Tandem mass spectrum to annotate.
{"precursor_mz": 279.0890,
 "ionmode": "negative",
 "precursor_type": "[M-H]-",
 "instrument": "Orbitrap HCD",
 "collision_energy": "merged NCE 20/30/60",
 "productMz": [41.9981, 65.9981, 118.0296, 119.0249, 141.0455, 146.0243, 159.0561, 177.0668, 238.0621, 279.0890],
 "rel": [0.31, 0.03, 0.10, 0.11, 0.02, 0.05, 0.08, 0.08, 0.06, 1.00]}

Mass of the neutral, [M-H]- basis: 279.0890 + 1.0073 = 280.0963 Da
Neutral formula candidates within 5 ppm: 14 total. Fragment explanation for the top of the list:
C7H14ClFN8O -0.1 ppm, 69%
C15H12N4O2 +0.9 ppm, 100%
C7H13F5N4O2 +1.5 ppm, 44%
C12H13FN4O3 -3.2 ppm, 93%
Formula C15H12N4O2 matches the most product ion signal (+0.9 ppm, 12 rings plus double bonds).
Assign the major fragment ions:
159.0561 C9H7N2O-, loss of C6H4N2O
119.0249 C6H3N2O-, loss of C9H8N2O
118.0296 C7H4NO-, loss of C8H7N3O
65.9981 C3NO-, loss of C12H11N3O
41.9981 CNO-, loss of C14H11N3O; cyanate
Substructures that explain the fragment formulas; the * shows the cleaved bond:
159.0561 *c1ccccc1-c1nc(C)no1
119.0249 *C(=O)Nc1ccncc1
118.0296 *NC(=O)c1ccccc1*
So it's c1(NC(=O)c2ccccc2-c2nc(C)no2)ccncc1, which fits C15H12N4O2.
